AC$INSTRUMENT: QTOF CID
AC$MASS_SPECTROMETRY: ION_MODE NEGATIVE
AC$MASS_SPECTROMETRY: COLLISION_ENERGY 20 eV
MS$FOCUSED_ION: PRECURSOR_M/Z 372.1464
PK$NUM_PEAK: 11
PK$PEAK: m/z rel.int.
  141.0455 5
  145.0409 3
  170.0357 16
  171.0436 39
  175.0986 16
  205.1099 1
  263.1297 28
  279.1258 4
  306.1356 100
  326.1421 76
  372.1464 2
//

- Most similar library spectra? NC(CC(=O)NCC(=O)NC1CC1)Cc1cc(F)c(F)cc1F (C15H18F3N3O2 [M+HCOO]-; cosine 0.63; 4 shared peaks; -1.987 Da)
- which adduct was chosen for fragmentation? [M+HCOO]-
- Which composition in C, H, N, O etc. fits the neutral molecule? C17H18FN5O
- For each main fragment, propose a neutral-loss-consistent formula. 326.1421 C17H17FN5O-; 306.1356 C17H16N5O-; 263.1297 C16H15N4-; 175.0986 C9H11N4-; 170.0357 C9H4N3O-
- Canonical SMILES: CN(C)c1ncccc1CNC(=O)NCc1ccc(C#N)cc1F
